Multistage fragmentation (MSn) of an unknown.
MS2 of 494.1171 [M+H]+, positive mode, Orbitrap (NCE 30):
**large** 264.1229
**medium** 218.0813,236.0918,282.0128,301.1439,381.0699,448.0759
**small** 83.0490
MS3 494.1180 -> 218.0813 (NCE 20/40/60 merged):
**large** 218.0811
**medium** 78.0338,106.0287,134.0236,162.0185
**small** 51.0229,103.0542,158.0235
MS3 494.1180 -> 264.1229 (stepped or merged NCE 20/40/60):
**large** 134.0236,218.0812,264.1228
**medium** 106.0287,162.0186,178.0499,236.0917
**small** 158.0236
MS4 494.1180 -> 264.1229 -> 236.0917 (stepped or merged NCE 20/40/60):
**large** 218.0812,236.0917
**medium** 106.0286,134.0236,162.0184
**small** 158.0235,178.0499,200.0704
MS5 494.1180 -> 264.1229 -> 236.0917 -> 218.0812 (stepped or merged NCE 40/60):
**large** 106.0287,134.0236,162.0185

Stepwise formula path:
C23H29BrNO6+ -(C11H17BrO3)-> C12H12NO3+
C23H29BrNO6+ -(C9H11BrO2)-> C14H18NO4+ -(C2H4)-> C12H14NO4+ -(H2O)-> C12H12NO3+
{"formula": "C23H28BrNO6", "smiles": "CCOC(=O)C1=C(N)OC2=C(C(=O)CC(C)(C)C2)C1c1cc(Br)c(OC)c(OCC)c1"}
